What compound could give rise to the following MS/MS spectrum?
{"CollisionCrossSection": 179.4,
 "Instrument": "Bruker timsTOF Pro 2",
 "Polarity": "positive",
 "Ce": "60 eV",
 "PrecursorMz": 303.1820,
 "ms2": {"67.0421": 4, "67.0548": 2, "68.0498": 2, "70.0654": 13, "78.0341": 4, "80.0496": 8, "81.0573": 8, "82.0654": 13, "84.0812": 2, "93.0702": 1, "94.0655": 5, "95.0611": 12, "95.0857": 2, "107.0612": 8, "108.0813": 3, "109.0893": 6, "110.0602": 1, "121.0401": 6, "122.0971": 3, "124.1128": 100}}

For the [M+H]+ case the neutral comes to 303.1820 - 1.0073 = 302.1747 Da.
Formula: C16H22N4O2, +1.5 ppm, RDBE 8 (one of 16 candidates at 10 ppm).
Fragment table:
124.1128 C8H14N+, loss of C8H9N3O2
121.0401 C6H5N2O+, loss of C10H18N2O
109.0893 C7H11N+, loss of C9H12N3O2
107.0612 C6H7N2+, loss of C10H16N2O2
95.0611 C5H7N2+, loss of C11H16N2O2
82.0654 C5H8N+, loss of C11H15N3O2
81.0573 C5H7N+, loss of C11H16N3O2
80.0496 C5H6N+, loss of C11H17N3O2
70.0654 C4H8N+, loss of C12H15N3O2; pyrrolinium (proline/pyrrolidine immonium)
Substructure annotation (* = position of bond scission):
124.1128 *C(C1CC1)N1CCCC1
121.0401 *C(=O)Nc1cccnc1
95.0611 *Nc1cccnc1
82.0654 *C(*)N1CCCC1
Final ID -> C(NC(=O)C(C1CC1)N1CCCC1)C(=O)Nc1cccnc1 | C16H22N4O2
